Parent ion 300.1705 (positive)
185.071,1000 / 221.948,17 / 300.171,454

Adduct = [M+H]+
Formula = C17H21N3O2
Smiles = c1ccc(-n2cc(C(=O)NCC3CCCOC3)cn2)c(C)c1
Instrument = Orbitrap ID-X
Collision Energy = NCE 20%
